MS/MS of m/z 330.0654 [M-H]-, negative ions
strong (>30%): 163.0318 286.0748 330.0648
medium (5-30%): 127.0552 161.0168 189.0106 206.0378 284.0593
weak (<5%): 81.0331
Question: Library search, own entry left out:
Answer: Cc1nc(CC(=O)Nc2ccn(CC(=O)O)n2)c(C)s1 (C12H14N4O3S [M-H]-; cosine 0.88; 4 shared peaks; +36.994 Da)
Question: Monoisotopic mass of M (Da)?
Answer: 331.0724
Question: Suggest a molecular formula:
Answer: C16H14ClN3O3
Question: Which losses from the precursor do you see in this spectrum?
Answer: CO2 (carbon dioxide) to 286.0748
Question: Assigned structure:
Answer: O=C(O)Cn1ccc(NC(=O)C2C3Cc4cc(Cl)ccc4C32)n1
Question: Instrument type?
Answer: Bruker timsTOF Pro 2
Question: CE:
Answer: 20/40/60 eV combined
Question: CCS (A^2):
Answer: 176.4
